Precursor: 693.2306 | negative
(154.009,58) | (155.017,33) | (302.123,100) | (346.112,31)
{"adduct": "[2M-H]-", "formula": "C18H21NO4S", "fragments": "302.123 C17H20NO2S-; 155.017 C7H7O2S-; 154.009 C7H6O2S-", "smiles": "CC(C)c1ccc(N(C)S(=O)(=O)c2cccc(CC(=O)O)c2)cc1", "instrument": "Bruker timsTOF Pro 2", "collision_energy": "20/40/60 eV combined", "ccs": "249.1"}
